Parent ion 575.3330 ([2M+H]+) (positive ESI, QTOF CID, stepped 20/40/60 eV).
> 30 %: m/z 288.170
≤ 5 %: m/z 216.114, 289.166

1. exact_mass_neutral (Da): 287.1634
2. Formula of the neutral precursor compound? C16H21N3O2
3. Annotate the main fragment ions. 288.170 C16H22N3O2+
4. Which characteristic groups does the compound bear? amide, benzene ring, imidazole
5. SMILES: Cc1nc2ccc(C(=O)N3CCOCCC3C)cc2n1C
6. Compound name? 1,2-dimethyl-6-(5-methyl-1,4-oxazepane-4-carbonyl)-1H-1,3-benzodiazole
